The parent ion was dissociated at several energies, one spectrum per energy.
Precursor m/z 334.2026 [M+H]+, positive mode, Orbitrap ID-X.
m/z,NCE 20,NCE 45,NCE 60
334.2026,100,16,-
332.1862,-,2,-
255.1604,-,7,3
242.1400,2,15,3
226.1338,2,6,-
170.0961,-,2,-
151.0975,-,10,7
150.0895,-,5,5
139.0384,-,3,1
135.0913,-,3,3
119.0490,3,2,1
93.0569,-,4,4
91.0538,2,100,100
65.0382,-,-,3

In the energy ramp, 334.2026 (C20H24N5+) starts as the base peak and 91.0538 (C7H7+) ends as it.
Provide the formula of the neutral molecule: C20H23N5. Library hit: 3-(4-benzyl-4H-1,2,4-triazol-3-yl)-1-(2-pyridylmethyl)piperidine. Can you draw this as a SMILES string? c1(C2CCCN(Cc3ccccn3)C2)nncn1Cc1ccccc1.
